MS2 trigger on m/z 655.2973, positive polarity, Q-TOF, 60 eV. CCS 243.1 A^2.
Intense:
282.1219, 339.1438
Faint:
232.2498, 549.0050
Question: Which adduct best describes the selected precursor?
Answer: [2M+Na]+
Question: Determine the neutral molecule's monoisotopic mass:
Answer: 316.1535
Question: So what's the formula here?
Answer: C16H20N4O3
Question: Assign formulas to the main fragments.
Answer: 339.1438 C16H20N4NaO3+
Question: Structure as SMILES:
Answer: Cc1nonc1CNC(=O)N1CCC(CO)(c2ccccc2)C1
